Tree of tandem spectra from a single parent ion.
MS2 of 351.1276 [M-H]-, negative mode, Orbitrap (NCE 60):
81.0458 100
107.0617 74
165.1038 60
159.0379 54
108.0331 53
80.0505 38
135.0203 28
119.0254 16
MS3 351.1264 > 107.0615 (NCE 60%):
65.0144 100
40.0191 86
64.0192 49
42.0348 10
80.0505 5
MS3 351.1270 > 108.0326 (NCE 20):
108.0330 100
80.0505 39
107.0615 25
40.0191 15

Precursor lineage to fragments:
C16H17F2N4O3- -(C10H10F2N2O3)-> C6H7N2-
C16H17F2N4O3- -(C11H13F2N2O2)-> C5H4N2O-
{"formula": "C16H18F2N4O3", "smiles": "C(=O)(Nc1ccc(OC(F)F)nc1)c1cnn(C2CCOCC2)c1C"}
